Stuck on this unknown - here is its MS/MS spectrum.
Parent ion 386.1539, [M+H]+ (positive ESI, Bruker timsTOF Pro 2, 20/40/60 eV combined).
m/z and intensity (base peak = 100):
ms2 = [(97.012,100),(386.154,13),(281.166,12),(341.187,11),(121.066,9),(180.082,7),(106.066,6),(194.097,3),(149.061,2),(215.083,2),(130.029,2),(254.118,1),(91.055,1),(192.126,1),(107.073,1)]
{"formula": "C20H23N3O3S", "smiles": "CCCn1nc(C(=O)N(CCOC)Cc2cccs2)c2ccccc2c1=O"}
